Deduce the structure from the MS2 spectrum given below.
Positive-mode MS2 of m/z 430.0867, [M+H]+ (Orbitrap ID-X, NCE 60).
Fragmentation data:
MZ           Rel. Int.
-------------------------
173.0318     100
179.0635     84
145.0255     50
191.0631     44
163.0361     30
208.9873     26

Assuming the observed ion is [M+H]+, M is 430.0867 - 1.0073 = 429.0794 Da.
Accurate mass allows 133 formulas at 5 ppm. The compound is C18H18F3N3O2S2 (+0.4 ppm, 10 rings plus double bonds).
Can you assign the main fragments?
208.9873 C7H4F3O2S+, loss of C11H15N3S
179.0635 C9H11N2S+, loss of C9H8F3NO2S
145.0255 C7H4F3+, loss of C11H15N3O2S2
Fragment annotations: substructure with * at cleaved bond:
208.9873 *S(=O)(=O)c1cccc(C(F)(F)F)c1
179.0635 *n1nc(C)c(-c2ccsc2)c1C
145.0255 *c1cccc(C(F)(F)F)c1
All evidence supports C18H18F3N3O2S2 with the connectivity O=S(=O)(NCCn1nc(C)c(-c2ccsc2)c1C)c1cccc(C(F)(F)F)c1.
Caveat: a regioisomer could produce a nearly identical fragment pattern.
